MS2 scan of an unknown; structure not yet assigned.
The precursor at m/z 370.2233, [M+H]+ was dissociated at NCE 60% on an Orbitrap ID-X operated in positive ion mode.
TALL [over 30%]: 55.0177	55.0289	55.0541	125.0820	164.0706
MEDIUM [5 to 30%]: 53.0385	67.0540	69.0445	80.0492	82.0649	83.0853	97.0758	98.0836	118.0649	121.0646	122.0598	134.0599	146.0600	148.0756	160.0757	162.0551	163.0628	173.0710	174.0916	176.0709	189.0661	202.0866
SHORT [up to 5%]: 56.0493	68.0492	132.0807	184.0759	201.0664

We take [M+H]+, so the intact neutral weighs 370.2233 - 1.0073 = 369.2160 Da.
Filtering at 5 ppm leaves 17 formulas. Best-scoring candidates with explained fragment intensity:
C20H27N5O2 -1.2 ppm, 100%
C11H29FN9O2P -1.5 ppm, 85%
C17H28FN5O3 -4.3 ppm, 94%
The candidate C20H27N5O2 wins on explained fragment intensity; error -1.2 ppm, RDBE 10.
Fragment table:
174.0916 C11H12NO+, loss of C9H16N4O
164.0706 C9H10NO2+, loss of C11H18N4
125.0820 C5H9N4+, loss of C15H19NO2
55.0541 C4H7+, loss of C16H21N5O2
55.0177 C3H3O+, loss of C17H25N5O
Structural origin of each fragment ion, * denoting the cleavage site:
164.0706 *Oc1ccc2c(c1)CCC(=O)N2
125.0820 *CCCCc1nnnn1*
55.0177 *CCC(*)=O
What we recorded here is cilostazol, with formula C20H27N5O2 and SMILES O=C1CCc2cc(OCCCCc3nnnn3C3CCCCC3)ccc2N1.
Q: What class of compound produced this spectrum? Quinolones and derivatives
